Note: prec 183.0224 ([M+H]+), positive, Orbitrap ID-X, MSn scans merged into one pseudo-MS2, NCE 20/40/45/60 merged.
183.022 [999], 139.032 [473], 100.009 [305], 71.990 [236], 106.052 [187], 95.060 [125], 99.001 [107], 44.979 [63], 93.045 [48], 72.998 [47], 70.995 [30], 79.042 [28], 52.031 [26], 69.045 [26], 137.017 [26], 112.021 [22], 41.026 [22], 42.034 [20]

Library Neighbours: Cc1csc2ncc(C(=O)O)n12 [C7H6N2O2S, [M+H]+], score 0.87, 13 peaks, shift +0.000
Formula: C7H6N2O2S
Precursor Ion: C7H7N2O2S+
Fragments: 139.032 C6H7N2S+
Rdbe: 6
Smiles: c1cn2c(C)c(C(=O)O)sc2n1
